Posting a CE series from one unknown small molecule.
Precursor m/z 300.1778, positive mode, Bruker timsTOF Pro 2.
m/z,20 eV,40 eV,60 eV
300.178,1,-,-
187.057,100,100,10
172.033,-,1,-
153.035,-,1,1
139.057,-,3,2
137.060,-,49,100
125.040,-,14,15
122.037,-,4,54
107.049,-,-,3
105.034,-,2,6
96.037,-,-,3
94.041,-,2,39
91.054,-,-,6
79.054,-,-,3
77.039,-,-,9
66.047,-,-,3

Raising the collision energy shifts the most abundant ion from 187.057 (C9H9F2O2+) to 137.060 (C8H9O2+).
ADDUCT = [M+H]+
FORMULA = C16H23F2NO2
SMILES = COc1ccc(CNCC2CCCCC2)cc1OC(F)F
